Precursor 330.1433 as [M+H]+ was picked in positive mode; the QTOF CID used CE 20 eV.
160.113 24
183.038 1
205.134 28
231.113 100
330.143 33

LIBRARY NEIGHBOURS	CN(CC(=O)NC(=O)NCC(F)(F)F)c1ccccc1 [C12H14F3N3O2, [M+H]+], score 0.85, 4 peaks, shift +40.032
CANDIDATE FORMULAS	C16H22F2NO2P (+1.2 ppm), C13H23F3NO3P (-2.3 ppm), C15H18F3N3O2 (+2.8 ppm); 48 CHNOPSFCl formulas within 10 ppm
FORMULA	C15H18F3N3O2
FRAGMENTS	231.113 C13H15N2O2+
SMILES	O=C(CN1CCC(c2ccccc2)C1)NC(=O)NCC(F)(F)F
